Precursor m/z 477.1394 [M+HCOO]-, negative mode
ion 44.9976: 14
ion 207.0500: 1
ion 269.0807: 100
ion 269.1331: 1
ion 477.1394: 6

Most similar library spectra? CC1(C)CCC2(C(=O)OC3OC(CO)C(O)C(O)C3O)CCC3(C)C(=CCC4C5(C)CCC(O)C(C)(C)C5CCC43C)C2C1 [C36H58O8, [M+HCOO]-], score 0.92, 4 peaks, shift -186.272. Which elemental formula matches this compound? C22H24O9. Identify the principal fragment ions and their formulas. 269.0807 C16H13O4-, 44.9976 CHO2-. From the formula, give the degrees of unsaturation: 11. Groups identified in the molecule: ketone, alcohol, methoxy, glycoside, benzene ring. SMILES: COc1cc(OC2OC(CO)C(O)C(O)C2O)cc2c1C(=O)CC(c1ccccc1)O2. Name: 5-MethoxyPinocembroside. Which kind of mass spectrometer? Orbitrap ID-X. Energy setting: NCE 15.
